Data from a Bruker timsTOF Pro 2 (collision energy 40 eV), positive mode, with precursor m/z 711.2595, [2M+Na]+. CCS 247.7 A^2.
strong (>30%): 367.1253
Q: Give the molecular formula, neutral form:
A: C16H19F3N2O3
